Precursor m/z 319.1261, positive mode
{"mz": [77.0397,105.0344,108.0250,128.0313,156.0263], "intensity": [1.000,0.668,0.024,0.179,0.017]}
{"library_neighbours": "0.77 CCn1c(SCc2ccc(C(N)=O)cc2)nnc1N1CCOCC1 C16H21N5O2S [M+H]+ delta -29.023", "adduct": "[M+H]+", "neutral_mass": "318.1180", "formula": "C17H16F2N2O2", "fragments": "128.0313 C6H4F2N+", "smiles": "O=C(CCCNC(=O)c1ccccc1)Nc1c(F)cccc1F", "instrument": "Bruker timsTOF Pro 2", "collision_energy": "60 eV", "ccs": "173.7"}
